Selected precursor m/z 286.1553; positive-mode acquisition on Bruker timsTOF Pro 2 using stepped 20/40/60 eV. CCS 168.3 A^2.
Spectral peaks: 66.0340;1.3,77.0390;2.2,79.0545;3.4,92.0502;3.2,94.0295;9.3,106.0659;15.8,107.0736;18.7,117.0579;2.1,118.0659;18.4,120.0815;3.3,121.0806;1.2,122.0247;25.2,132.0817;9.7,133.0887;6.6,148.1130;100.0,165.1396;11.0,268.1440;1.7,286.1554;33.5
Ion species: [M+H]+
Suggest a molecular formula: C16H19N3O2
Assign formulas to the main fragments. 165.1396 C10H17N2+; 148.1130 C10H14N+; 133.0887 C9H11N+; 132.0817 C9H10N+; 122.0247 C6H4NO2+; 107.0736 C7H9N+; 106.0659 C7H8N+; 94.0295 C5H4NO+
Total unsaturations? 9
Moieties: amide; pyridine
Structure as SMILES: Cc1cccnc1C(NC(=O)c1ccc(O)nc1)C(C)C
Structure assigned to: 6-hydroxy-N-[2-methyl-1-(3-methylpyridin-2-yl)propyl]pyridine-3-carboxamide
